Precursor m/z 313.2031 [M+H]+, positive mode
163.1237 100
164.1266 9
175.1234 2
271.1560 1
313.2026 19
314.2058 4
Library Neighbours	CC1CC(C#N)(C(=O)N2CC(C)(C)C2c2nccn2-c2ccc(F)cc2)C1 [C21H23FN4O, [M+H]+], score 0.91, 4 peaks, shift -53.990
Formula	C18H24N4O
Precursor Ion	C18H25N4O+
Groups	amide; nitrile; imidazole
Smiles	CC1CC(C#N)(C(=O)N2CC(C)(C)C2c2nccn2C2CC2)C1
Name	1-[2-(1-cyclopropyl-1H-imidazol-2-yl)-3,3-dimethylazetidine-1-carbonyl]-3-methylcyclobutane-1-carbonitrile
Instrument	Bruker timsTOF Pro 2
Collision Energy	20 eV
Ccs	175.4
